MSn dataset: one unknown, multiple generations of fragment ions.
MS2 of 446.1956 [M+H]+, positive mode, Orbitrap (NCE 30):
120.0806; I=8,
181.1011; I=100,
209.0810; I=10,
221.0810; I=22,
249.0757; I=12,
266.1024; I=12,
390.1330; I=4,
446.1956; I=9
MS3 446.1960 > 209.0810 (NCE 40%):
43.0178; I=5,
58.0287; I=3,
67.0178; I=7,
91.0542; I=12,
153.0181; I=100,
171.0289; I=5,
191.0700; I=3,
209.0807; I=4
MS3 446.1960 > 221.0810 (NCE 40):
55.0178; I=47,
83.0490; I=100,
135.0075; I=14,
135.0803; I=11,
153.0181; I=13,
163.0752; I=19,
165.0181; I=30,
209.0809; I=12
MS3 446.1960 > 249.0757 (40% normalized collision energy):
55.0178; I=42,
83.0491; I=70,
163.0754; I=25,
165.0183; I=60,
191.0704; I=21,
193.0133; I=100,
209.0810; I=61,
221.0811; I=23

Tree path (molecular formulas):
C27H28NO5+ -(C16H15NO)-> C11H13O4+
C27H28NO5+ -(C15H15NO)-> C12H13O4+
C27H28NO5+ -(C14H15N)-> C13H13O5+
{"formula": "C27H27NO5", "smiles": "CC1(C)CC(=O)c2c(O)cc(OCC(=O)NCC(c3ccccc3)c3ccccc3)cc2O1"}
